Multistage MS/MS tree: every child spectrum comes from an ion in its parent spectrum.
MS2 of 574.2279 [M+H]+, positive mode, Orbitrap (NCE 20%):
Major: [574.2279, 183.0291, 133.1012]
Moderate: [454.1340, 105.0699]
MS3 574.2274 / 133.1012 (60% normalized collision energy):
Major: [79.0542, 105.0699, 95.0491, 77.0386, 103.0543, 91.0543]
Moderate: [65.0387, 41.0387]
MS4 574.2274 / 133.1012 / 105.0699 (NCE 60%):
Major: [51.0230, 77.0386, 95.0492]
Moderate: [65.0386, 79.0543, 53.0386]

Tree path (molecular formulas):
C33H36NO6S+, minus C23H23NO6S gives C10H13+, minus C2H4 gives C8H9+
Provide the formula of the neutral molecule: C33H35NO6S. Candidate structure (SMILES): CC(C)c1ccccc1Cc1cc(C(=O)Nc2ccc(S(=O)(=O)c3ccccc3C(C)(C)C)cc2)c(O)c(O)c1O. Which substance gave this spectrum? TW-37.
